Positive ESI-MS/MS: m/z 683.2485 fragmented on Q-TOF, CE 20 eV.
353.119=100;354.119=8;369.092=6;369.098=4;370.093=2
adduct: [2M+Na]+
formula: C14H17F3N4O2
